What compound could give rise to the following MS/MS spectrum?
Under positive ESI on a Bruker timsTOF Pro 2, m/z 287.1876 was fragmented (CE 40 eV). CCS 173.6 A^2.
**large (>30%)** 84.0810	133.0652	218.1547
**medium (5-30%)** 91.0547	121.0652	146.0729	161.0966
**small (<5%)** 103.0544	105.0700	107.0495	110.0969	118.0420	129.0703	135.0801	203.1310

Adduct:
[M+H]+
Neutral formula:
C16H22N4O
Proposed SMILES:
COc1ccc(C2CCN(CCn3cncn3)CC2)cc1
